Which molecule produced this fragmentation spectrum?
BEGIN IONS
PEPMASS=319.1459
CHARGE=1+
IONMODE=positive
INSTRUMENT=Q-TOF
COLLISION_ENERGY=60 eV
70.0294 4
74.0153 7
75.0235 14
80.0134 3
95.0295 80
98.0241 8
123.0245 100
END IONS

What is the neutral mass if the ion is [M+H-NH3]+? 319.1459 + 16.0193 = 335.1652 Da.
36 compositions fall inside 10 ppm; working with C17H22FN3O3 (+1.9 ppm; RDBE 8).
Main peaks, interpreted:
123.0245 C7H4FO+, loss of C10H16N2O2
98.0241 C4H4NO2+, loss of C13H16FNO
95.0295 C6H4F+, loss of C11H16N2O3
75.0235 C6H3+, loss of C11H17FN2O3
74.0153 C6H2+, loss of C11H18FN2O3
70.0294 C3H4NO+, loss of C14H16FNO2
Q: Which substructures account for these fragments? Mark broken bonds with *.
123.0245 *C(=O)c1ccccc1F
98.0241 *C(=O)C(*)CC(N)=O
95.0295 *c1ccccc1F
75.0235 *c1ccccc1*
The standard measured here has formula C17H22FN3O3 and structure NC(=O)CC(NC(=O)c1ccccc1F)C(=O)NC1CCCCC1.
